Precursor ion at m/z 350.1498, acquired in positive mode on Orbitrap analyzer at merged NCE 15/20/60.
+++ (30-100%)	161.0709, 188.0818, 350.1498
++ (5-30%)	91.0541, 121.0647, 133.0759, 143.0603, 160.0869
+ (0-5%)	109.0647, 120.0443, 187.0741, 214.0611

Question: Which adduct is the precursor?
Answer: [M+H]+
Question: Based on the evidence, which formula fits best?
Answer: C20H19N3O3
Question: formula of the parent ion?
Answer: C20H20N3O3+
Question: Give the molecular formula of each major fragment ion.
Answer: 214.0611 C11H8N3O2+, 188.0818 C10H10N3O+, 187.0741 C10H9N3O+, 160.0869 C9H10N3+, 143.0603 C9H7N2+, 121.0647 C8H9O+, 109.0647 C7H9O+, 91.0541 C7H7+
Question: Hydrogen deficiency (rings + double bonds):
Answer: 13
Question: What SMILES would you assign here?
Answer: COc1ccccc1CCC(=O)Nc1cnc(-c2cccc(O)c2)nc1
